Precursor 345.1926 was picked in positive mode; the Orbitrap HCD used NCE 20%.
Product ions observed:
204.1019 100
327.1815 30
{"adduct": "[M+H]+", "candidate_formulas": "C10H26ClFN8O2 (+0.6 ppm), C18H24N4O3 (+1.4 ppm), C12H25N8O2P (+4.4 ppm); 20 CHNOPSFCl formulas within 5 ppm", "formula": "C18H24N4O3", "fragments": "327.1815 C18H23N4O2+, 204.1019 C12H14NO2+", "neutral_losses": "H2O (water) to 327.1815", "smiles": "Cc1cc(C(=O)NCC(O)c2ccnn2C)ccc1N1CCOCC1"}
